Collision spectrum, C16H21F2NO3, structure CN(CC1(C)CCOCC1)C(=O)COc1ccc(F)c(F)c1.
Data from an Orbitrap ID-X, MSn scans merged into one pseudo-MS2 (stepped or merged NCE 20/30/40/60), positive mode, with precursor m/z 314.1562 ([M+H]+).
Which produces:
Peak m/z & Relative & assignment \\
43.0177 & 41 & C2H3O+ \\
44.0493 & 136 & C2H6N+ \\
55.0540 & 112 & C4H7+ \\
63.0228 & 186 & C5H3+ \\
67.0539 & 132 & C5H7+ \\
69.0695 & 82 & C5H9+ \\
73.0520 & 75 & C3H7NO+ \\
95.0852 & 197 & C7H11+ \\
113.0395 & 42 & C6H6FO+ \\
113.0957 & 139 & C7H13O+ \\
115.0352 & 222 & C6H5F2+ \\
143.0301 & 534 & C7H5F2O+ \\
186.0724 & 253 & C9H10F2NO+ \\
202.0673 & 147 & C9H10F2NO2+ \\
214.0673 & 287 & C10H10F2NO2+ \\
314.1562 & 1000 & C16H22F2NO3+ \\
